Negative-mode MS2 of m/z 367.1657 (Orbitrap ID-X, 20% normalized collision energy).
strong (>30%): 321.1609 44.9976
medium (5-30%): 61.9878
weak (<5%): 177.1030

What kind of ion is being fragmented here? [M+HCOO]-
Chemical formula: C20H22N2O2
What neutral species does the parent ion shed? CH2O2 (formic acid from the adduct) to 321.1609
Functional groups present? amide; lactam; benzene ring
Q: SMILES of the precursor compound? Cc1ccc(NC(=O)CN2CC(c3ccccc3)CC2=O)cc1C
